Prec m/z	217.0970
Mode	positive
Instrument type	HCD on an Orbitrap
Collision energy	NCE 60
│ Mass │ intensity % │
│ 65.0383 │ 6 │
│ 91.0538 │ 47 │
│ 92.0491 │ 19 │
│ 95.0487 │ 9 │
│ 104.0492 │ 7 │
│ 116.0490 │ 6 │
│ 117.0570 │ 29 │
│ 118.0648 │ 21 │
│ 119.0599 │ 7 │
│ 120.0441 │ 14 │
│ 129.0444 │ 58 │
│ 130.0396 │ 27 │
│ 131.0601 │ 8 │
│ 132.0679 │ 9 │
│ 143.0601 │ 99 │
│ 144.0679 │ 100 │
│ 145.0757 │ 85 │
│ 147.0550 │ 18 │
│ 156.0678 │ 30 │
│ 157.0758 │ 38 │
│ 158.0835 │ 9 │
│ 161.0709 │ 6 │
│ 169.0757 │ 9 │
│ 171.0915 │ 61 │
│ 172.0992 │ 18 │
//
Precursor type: [M+H]+. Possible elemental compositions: C12H12N2O2 (-0.7 ppm), C9H16ClF3 (+2.1 ppm), C7H13ClN6 (+3.2 ppm). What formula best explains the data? C12H12N2O2. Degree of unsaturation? 8. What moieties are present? carboxylic acid; benzene ring. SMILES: c1nc2ccccc2nc1CC(C)C(=O)O.
